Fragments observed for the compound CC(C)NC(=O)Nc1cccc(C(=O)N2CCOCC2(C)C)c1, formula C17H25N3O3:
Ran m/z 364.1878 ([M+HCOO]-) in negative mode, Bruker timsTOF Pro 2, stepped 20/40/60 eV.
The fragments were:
strong (>30%): 233.1299 318.1831
medium (5-30%): 92.0514 136.0409
